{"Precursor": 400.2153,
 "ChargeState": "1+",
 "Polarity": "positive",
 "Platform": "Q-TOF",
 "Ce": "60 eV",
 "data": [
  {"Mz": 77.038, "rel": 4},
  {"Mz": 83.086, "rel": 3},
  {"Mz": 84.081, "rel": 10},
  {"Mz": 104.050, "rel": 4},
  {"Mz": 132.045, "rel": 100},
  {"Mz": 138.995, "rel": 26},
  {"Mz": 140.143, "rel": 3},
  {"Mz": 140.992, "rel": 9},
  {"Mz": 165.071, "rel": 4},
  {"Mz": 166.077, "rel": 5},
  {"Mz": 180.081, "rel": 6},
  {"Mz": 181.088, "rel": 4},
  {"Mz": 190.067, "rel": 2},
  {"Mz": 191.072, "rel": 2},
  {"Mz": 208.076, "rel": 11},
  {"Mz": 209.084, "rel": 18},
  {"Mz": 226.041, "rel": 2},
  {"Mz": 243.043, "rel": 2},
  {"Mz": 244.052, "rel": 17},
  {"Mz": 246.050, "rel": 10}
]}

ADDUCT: [M+H]+
FORMULA: C23H30ClN3O
SMILES: CC1(C)CC(NCc2cccc(NC(=O)c3ccccc3Cl)c2)CC(C)(C)N1
